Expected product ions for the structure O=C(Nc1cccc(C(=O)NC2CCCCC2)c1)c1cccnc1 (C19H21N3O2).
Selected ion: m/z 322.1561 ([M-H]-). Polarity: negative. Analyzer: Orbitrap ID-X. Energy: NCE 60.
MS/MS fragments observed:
big peaks | 41.9980 92.0500
mid-size peaks | 118.0292 121.0399 243.1133
